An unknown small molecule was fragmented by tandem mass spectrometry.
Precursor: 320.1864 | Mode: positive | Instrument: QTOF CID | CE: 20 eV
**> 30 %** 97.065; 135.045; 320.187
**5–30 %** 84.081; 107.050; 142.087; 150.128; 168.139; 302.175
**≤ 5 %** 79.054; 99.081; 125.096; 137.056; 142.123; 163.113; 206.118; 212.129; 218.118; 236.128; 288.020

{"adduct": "[M+H]+", "formula": "C18H25NO4", "smiles": "CC1(C)CN(C(=O)c2ccoc2C2CC2)CC2(CCCOC2)O1"}
